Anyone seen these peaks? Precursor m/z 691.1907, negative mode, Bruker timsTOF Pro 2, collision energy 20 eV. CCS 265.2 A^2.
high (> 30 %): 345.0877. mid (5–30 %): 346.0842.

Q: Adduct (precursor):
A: [2M-H]-
Q: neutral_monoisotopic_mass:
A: 346.0987
Q: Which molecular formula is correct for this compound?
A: C17H18N2O4S
